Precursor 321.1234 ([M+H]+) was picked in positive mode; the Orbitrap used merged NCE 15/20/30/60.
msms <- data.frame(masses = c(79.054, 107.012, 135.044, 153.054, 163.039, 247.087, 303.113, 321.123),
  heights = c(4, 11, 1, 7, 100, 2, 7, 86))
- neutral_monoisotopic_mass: 320.1161
- Can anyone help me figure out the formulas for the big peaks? 303.113 C19H15N2O2+; 163.039 C9H7O3+; 107.012 C6H3O2+; 79.054 C6H7+
- Which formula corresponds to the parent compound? C19H16N2O3
- Functional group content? amide, benzene ring, pyridine
- Any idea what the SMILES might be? Cc1ccc2cccc(NC(=O)c3ccc4c(c3)OCCO4)c2n1
- What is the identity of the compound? N-(2-methylquinolin-8-yl)-2,3-dihydro-1,4-benzodioxine-6-carboxamide
